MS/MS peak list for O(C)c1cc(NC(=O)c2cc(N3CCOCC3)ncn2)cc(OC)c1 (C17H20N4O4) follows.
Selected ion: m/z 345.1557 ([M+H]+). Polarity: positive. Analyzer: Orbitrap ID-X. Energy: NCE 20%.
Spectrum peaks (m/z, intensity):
# HIGH (30-100%)
345.155
# MID (5-30%)
137.071	327.145
